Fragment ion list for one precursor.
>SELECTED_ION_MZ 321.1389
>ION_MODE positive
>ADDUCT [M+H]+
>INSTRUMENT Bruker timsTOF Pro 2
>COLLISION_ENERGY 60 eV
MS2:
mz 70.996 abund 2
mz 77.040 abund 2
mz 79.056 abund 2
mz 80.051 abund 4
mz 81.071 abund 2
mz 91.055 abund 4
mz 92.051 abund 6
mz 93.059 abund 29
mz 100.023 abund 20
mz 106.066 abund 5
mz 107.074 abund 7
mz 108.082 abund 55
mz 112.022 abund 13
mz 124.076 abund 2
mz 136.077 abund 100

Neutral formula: C15H20N4O2S
Compound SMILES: Cc1cc(C)c(CNC(=O)N(C)Cc2cnc(C)s2)c(=O)[nH]1
What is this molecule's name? 1-[(4,6-dimethyl-2-oxo-1,2-dihydropyridin-3-yl)methyl]-3-methyl-3-[(2-methyl-1,3-thiazol-5-yl)methyl]urea
